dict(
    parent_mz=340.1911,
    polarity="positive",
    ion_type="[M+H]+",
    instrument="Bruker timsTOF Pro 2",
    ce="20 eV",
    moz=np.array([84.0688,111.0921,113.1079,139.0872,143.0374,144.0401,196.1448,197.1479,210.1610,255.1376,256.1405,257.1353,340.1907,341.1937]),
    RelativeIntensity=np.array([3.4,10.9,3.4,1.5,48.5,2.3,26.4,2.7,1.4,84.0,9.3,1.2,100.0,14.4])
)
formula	C16H26ClN5O
smiles	Cc1nn(C)c(CN2CCN(C(C)C(=O)NC3CC3)CC2)c1Cl
name	2-{4-[(4-chloro-1,3-dimethyl-1H-pyrazol-5-yl)methyl]piperazin-1-yl}-N-cyclopropylpropanamide
